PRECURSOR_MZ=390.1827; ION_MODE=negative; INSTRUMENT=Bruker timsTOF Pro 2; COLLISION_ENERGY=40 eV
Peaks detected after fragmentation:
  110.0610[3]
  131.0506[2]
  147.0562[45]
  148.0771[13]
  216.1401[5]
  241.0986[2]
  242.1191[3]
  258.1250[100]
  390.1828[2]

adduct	[M-H]-
neutral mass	391.1896
precursor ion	C23H24N3O3-
fragments	258.1250 C14H16N3O2-, 216.1401 C14H18NO-, 148.0771 C9H10NO-, 147.0562 C8H7N2O-
formula	C23H25N3O3
rdbe	13
groups	amide; benzene ring; piperidine
smiles	Cc1nc2ccc(NC(=O)C3CCN(C(=O)CCc4ccccc4)CC3)cc2o1
